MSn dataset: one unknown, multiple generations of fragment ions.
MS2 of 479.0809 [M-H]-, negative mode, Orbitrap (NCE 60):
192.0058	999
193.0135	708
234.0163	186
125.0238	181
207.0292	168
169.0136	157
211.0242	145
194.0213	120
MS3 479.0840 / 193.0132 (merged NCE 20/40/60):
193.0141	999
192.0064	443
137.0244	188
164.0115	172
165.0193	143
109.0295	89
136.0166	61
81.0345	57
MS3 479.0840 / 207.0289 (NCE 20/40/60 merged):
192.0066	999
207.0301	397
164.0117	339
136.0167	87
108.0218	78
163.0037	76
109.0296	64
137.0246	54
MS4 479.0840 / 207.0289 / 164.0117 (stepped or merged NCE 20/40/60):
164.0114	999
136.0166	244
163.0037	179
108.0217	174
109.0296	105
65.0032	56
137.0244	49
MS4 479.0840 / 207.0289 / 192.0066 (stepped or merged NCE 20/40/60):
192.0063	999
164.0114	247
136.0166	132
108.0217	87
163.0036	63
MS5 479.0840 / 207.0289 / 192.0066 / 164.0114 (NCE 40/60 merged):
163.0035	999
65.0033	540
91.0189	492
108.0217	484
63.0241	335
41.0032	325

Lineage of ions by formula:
C21H19O13-, minus C12H14O8 gives C9H5O5-
C21H19O13-, minus C11H12O8 gives C10H7O5-, minus C2H3O gives C8H4O4-
C21H19O13-, minus C11H12O8 gives C10H7O5-, minus CH3 gives C9H4O5-, minus CO gives C8H4O4-
Which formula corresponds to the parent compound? C21H20O13
Pathway/superclass/class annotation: Shikimates and Phenylpropanoids > Coumarins > Isocoumarins
Molecular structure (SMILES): C1(O)C(O)C(COC(=O)c2cc(O)c(O)c(O)c2)OC2c3c(cc(O)c(OC)c3O)C(=O)OC21
Q: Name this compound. 11-o-Galloylbergenin
It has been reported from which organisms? Peltophorum africanum, Mallotus japonicus, among others
